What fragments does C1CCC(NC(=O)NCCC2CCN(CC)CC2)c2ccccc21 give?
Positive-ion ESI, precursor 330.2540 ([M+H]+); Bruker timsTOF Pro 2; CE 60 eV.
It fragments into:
84.082 [6.4%], 91.055 [77.1%], 103.056 [2.1%], 112.113 [9.1%], 115.055 [8.0%], 116.063 [20.1%], 128.062 [2.5%], 129.071 [16.5%], 131.086 [100.0%], 140.144 [37.8%], 183.150 [20.3%]
Ion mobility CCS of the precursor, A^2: 178.6
